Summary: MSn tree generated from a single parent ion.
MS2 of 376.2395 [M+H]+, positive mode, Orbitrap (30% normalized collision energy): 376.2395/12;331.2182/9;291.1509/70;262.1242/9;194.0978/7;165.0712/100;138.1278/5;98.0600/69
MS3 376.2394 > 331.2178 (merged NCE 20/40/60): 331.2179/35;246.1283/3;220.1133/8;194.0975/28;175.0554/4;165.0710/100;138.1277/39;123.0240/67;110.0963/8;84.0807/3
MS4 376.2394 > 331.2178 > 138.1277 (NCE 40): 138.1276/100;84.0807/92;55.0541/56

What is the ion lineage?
C21H31FN3O2+ -(CH3NO)-> C20H28FN2O+ -(C11H12FNO)-> C9H16N+
Give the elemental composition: C21H30FN3O2
Compound: Pipamperone
Molecular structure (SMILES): NC(=O)C1(N2CCCCC2)CCN(CCCC(=O)c2ccc(F)cc2)CC1
